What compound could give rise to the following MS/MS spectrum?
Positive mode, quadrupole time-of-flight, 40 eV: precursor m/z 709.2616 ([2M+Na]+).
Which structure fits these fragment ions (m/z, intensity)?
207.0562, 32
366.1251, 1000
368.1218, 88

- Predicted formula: C18H21N3O2S
- Index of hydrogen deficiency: 10
- Structure, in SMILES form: Cc1csc(C2CN(C(=O)NC3CCc4ccccc43)CCO2)n1
